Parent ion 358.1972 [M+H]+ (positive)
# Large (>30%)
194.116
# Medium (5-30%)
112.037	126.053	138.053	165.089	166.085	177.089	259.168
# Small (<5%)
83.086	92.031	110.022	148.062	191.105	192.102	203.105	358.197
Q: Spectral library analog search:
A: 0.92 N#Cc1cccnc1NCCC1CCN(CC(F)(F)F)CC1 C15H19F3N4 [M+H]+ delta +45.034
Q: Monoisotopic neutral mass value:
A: 357.1889
Q: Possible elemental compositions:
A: C14H29F2N3O3S (+0.4 ppm), C17H25F6N (+2.3 ppm), C15H22F3N7 (+2.9 ppm), C12H26F3N7S (-6.5 ppm), C11H29Cl2N9 (-6.6 ppm); 42 CHNOPSFCl formulas within 10 ppm
Q: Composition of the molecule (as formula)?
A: C15H22F3N7
Q: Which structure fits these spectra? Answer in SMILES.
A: Cn1ncc2c(N)nc(NCCC3CCN(CC(F)(F)F)CC3)nc21
Q: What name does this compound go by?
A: 1-methyl-N6-{2-[1-(2,2,2-trifluoroethyl)piperidin-4-yl]ethyl}-1H-pyrazolo[3,4-d]pyrimidine-4,6-diamine
Q: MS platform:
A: Bruker timsTOF Pro 2
Q: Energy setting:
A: 40 eV
Q: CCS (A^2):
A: 181.7
